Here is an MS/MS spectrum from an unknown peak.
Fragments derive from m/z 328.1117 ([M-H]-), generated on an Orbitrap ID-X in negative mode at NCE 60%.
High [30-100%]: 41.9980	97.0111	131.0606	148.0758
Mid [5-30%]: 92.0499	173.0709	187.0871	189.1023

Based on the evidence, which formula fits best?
C17H19N3O2S
2D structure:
CCC(=O)Nc1ccc(C(C)=NNC(=O)c2ccc(C)s2)cc1
